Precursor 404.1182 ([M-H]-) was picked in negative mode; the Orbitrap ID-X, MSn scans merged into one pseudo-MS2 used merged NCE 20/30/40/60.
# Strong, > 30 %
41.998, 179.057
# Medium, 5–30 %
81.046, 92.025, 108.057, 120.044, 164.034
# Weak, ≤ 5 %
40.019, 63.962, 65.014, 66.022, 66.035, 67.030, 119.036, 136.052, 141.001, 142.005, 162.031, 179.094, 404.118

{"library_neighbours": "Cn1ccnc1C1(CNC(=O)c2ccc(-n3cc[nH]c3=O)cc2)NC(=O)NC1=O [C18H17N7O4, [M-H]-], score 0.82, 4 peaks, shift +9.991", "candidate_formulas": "C15H26F3NO4S2 (-0.1 ppm), C11H23ClF2N7O3P (-0.4 ppm), C18H17F2N5O4 (+1.5 ppm), C15H25Cl2N7S (-3.6 ppm); 76 CHNOPSFCl formulas within 5 ppm", "formula": "C18H17F2N5O4", "smiles": "Cn1ccnc1C1(CNC(=O)c2ccc(OC3CC3(F)F)cc2)NC(=O)NC1=O"}
